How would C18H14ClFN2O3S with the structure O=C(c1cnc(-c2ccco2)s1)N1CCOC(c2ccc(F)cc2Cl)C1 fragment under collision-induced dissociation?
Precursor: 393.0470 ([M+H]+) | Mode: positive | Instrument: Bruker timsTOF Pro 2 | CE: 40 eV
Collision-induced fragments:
{"productMz": [94.0293, 110.9909, 124.0224, 143.0068, 150.0020, 152.0174, 178.0013, 180.0119, 210.0493, 292.0005, 365.0535, 393.0474],
 "rel_int": [3, 8, 5, 5, 7, 8, 11, 9, 2, 3, 22, 100],
 "ion": ["C5H4NO+", "", "", "", "", "", "", "C8H6NO2S+", "C11H10ClFN+", "C14H8ClFNOS+", "C17H15ClFN2O2S+", "C18H15ClFN2O3S+"]}
